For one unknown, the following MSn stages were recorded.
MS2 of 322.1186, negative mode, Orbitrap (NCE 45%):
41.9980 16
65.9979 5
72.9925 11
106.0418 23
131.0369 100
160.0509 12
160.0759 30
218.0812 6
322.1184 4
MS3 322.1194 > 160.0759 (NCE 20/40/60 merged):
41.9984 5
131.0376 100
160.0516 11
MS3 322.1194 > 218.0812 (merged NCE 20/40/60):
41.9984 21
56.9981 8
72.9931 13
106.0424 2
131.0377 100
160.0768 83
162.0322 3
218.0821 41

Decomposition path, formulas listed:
C18H16N3O3- -(C8H6N2O2)-> C10H10NO-
Adduct: [M-H]-. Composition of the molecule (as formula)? C18H17N3O3. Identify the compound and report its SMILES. CCOc1ccc(CC(=O)Nc2cc(-c3cccnc3)no2)cc1. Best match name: 2-(4-ETHOXYPHENYL)-N-[3-(PYRIDIN-3-YL)-1,2-OXAZOL-5-YL]ACETAMIDE.
